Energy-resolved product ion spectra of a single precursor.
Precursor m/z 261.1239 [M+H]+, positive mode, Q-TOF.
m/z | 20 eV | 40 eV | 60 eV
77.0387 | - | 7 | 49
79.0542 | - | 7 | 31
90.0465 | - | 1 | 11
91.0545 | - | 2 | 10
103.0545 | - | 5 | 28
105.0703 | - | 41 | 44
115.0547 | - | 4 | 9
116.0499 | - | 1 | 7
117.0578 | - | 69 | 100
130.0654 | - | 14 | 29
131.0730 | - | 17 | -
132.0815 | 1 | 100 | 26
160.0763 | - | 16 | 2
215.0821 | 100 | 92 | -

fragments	215.0821 C12H11N2O2+, 105.0703 C8H9+, 103.0545 C8H7+, 90.0465 C7H6+, 77.0387 C6H5+
formula	C14H16N2O3
smiles	CCOC(=O)c1nn(-c2ccc(C)cc2C)cc1O
